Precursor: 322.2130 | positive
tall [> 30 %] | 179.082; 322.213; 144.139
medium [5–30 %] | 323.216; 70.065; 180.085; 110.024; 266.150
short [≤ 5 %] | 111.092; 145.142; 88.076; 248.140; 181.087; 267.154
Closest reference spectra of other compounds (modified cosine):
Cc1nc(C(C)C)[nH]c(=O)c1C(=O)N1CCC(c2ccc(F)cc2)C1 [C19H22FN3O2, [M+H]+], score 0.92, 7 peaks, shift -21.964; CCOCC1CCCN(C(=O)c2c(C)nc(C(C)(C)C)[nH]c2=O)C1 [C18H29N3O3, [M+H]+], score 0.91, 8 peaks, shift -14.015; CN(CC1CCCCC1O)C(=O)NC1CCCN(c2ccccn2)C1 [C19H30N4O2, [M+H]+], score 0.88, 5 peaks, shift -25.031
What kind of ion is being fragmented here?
[M+H]+
Possible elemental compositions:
C17H27N3O3 (+1.5 ppm), C17H30ClF2N (+7.0 ppm), C14H31N3O3S (-9.0 ppm), C13H23N9O (+9.9 ppm); 16 CHNOPSFCl formulas within 10 ppm
Provide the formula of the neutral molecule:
C17H27N3O3
Annotated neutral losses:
C4H8 (butene) to 266.150
List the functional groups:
amide, pyrrolidine, pyrimidine
Enter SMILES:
C(=O)(c1c(C)nc(C(C)C)[nH]c1=O)N1CCC(OCC(C)C)C1
Instrument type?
Bruker timsTOF Pro 2
CE:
stepped 20/40/60 eV
Collision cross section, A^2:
182.5
